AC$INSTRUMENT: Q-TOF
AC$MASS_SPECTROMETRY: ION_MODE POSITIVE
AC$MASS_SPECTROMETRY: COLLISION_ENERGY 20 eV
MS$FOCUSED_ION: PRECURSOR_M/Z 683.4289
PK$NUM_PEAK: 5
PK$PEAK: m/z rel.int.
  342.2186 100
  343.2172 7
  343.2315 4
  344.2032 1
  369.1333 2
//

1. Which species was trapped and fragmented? [2M+H]+
2. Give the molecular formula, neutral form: C20H27N3O2
3. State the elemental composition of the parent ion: C40H55N6O4+
